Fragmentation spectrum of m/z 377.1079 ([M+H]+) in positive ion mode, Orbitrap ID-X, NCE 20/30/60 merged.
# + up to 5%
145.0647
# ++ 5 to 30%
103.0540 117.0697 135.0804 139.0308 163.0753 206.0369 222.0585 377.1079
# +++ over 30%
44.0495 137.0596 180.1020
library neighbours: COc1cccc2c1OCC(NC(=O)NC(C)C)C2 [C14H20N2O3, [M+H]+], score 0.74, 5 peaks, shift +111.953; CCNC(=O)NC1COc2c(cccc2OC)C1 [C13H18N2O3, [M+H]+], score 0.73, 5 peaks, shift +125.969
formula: C19H21ClN2O2S
fragments: 180.1020 C10H14NO2+, 137.0596 C8H9O2+, 44.0495 C2H6N+
smiles: N(CCc1ccc(Cl)cc1)C(=S)N1CCCc2cc(O)c(O)cc2C1
name: TO0A0464
